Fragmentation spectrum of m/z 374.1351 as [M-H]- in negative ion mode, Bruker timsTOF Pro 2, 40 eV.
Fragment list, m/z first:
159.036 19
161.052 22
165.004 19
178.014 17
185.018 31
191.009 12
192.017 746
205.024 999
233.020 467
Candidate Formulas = C19H22FN3O2S (+1.9 ppm), C10H23ClFN7O5 (-2.5 ppm), C16H24Cl2FN5 (+8.3 ppm), C15H26Cl2F3N3 (-8.6 ppm), C13H27FNO8P (-9.2 ppm); 97 CHNOPSFCl formulas within 10 ppm
Formula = C19H22FN3O2S
Precursor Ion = C19H21FN3O2S-
Smiles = c1cc(-c2cnc(SCC(=O)N3CCOC4CCCCC43)[nH]2)ccc1F
